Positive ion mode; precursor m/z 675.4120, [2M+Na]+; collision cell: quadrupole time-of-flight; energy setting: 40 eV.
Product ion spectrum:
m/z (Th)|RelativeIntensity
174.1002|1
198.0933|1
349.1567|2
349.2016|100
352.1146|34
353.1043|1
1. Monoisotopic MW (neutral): 326.2107
2. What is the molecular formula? C19H26N4O
3. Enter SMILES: n1(C2CCN(C(=O)NCCc3c(C)cccc3C)CC2)cccn1
